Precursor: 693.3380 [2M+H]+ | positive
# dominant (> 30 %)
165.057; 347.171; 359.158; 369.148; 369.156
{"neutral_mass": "346.1641", "formula": "C17H22N4O4", "smiles": "COc1ccc(C(=O)N(C)CC2OCCC2c2ncn[nH]2)cc1OC", "instrument": "Bruker timsTOF Pro 2", "collision_energy": "40 eV", "ccs": "256.5"}
